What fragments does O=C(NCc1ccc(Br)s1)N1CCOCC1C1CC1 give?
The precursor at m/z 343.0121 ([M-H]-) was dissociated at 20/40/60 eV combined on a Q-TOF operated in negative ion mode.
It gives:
78.9189 (999, Br-), 343.0113 (201, C13H16BrN2O2S-), 160.9049 (157, C4H2BrS-), 160.9099 (134), 126.0943 (31)
Ion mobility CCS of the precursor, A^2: 172.9
